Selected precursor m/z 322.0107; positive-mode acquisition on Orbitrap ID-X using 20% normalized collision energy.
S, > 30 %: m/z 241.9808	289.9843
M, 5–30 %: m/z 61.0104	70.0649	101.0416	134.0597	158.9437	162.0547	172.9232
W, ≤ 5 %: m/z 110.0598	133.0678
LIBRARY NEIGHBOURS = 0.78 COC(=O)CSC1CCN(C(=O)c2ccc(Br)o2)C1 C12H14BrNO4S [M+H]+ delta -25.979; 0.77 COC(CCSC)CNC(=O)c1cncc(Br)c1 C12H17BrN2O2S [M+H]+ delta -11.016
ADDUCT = [M+H]+
FORMULA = C11H16BrNO3S
PRECURSOR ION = C11H17BrNO3S+
SMILES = COC(CCSC)CNC(=O)c1ccc(Br)o1
